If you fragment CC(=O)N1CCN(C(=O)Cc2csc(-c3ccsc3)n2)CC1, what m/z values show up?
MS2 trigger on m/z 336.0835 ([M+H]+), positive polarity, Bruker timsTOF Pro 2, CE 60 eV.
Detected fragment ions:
strong (>30%): 179.9943 [C8H6NS2+] 110.0062 [C5H4NS+] 87.0918 [C4H11N2+] 70.9950
medium (5-30%): 207.9890 [C9H6NOS2+] 181.9901 152.9833 112.0759 [C6H10NO+] 86.0605 [C4H8NO+]
weak (<5%): 136.0215 112.0021 85.0764 [C4H9N2+] 70.0648 [C4H8N+]
Collision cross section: 168.1
